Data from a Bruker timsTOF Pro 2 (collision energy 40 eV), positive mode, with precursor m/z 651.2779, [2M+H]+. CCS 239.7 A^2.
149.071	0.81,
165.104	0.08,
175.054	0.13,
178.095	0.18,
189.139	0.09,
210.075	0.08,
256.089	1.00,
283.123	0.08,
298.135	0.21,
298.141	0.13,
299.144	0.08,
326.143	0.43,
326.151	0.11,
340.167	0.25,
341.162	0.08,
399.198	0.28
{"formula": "C14H17F2N5O2", "fragments": "326.143 C14H18F2N5O2+", "smiles": "COc1ccc(C(=O)N(CC(F)F)C(C)C)cc1-n1cnnn1", "name": "N-(2,2-difluoroethyl)-4-methoxy-N-(propan-2-yl)-3-(1H-1,2,3,4-tetrazol-1-yl)benzamide"}
